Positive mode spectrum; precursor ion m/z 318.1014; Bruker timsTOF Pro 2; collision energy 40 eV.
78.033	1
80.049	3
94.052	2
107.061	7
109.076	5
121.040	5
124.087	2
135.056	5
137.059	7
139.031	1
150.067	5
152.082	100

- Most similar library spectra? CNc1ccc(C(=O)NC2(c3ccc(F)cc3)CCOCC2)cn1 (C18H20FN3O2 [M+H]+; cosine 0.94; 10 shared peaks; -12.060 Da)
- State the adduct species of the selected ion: [M+H]+
- What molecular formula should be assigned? C16H16ClN3O2
- Compound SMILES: CNc1cc(C(=O)NC2CCOc3c(Cl)cccc32)ccn1
